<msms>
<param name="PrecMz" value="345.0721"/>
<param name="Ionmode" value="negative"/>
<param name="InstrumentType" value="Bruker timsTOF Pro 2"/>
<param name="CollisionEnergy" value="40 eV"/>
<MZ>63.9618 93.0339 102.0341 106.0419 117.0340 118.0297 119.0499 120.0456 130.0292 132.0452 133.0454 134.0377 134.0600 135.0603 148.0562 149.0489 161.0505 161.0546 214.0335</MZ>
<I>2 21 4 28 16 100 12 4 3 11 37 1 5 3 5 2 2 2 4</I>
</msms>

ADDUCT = [M-H]-
FRAGMENTS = 133.0454 C9H6F-; 118.0297 C7H4NO-; 117.0340 C8H5O-
FORMULA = C17H15FN2O3S
SMILES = O=S(=O)(Cc1noc2ccccc12)NC1CCc2ccc(F)cc21
